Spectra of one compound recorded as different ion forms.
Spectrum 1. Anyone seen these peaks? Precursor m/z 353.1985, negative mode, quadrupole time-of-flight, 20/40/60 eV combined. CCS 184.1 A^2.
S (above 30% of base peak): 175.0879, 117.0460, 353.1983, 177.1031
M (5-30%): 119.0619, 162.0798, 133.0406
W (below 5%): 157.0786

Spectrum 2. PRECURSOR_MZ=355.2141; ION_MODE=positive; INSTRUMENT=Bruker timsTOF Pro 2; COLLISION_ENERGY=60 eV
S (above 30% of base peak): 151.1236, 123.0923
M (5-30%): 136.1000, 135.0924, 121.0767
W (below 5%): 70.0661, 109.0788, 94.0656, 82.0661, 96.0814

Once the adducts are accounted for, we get 354.2058 from 353.1985 as [M-H]-; 354.2068 from 355.2141 as [M+H]+.
Formula	C20H26N4O2
Fragments	from the [M-H]- precursor, 177.1031 C10H13N2O-; 175.0879 C10H11N2O-; 162.0798 C9H10N2O-; 119.0619 C7H7N2-; 117.0460 C7H5N2-
Name	5-[2-(3,5-diethyl-1-methyl-1H-pyrazol-4-yl)acetyl]-3-methyl-2,3,4,5-tetrahydro-1H-1,5-benzodiazepin-2-one
Smiles	CCc1nn(C)c(CC)c1CC(=O)N1CC(C)C(=O)Nc2ccccc21
